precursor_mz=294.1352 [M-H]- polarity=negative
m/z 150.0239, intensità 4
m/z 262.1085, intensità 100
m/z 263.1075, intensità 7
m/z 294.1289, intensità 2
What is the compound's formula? C15H21NO5
Give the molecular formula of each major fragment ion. 262.1085 C14H16NO4-
Functional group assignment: ester; amide; alcohol; methoxy; furan
Q: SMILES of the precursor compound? COC(=O)Cc1occc1C(=O)NC1CCCCC1CO
Common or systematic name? methyl 2-(3-{[2-(hydroxymethyl)cyclohexyl]carbamoyl}furan-2-yl)acetate
MS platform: Bruker timsTOF Pro 2
Energy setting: 20 eV
Collision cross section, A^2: 166.2
